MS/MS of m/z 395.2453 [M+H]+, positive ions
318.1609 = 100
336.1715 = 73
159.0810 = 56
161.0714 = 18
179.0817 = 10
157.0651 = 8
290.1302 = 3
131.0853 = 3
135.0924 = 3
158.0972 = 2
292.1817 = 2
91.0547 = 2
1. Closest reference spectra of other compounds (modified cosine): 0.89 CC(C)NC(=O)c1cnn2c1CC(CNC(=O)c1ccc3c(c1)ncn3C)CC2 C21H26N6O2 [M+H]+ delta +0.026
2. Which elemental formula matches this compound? C23H30N4O2
3. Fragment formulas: 336.1715 C20H22N3O2+, 318.1609 C20H20N3O+, 159.0810 C11H11O+
4. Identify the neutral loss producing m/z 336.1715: C3H9N
5. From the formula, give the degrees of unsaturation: 11
6. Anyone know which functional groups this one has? amide, benzene ring, pyrazole
7. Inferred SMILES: CC(C)NC(=O)c1cnn2c1CC(CNC(=O)c1ccc3c(c1)CCCC3)CC2
8. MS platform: Bruker timsTOF Pro 2
9. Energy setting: 40 eV
10. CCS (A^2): 201.2
